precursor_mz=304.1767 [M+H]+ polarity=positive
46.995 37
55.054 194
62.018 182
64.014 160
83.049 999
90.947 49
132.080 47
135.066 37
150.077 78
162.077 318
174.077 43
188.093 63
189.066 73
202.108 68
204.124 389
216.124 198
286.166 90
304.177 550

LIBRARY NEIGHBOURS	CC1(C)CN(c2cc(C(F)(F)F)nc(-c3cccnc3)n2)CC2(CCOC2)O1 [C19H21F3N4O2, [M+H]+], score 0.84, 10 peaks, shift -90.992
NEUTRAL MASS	303.1695
FORMULA	C15H21N5O2
FRAGMENTS	204.124 C10H14N5+; 162.077 C7H8N5+; 83.049 C5H7O+
GROUPS	morpholine, pyrazole, pyrimidine
SMILES	Cn1ncc2c(N3CC(C)(C)OC4(CCOC4)C3)ncnc21
INSTRUMENT	Orbitrap ID-X
COLLISION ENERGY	NCE 45
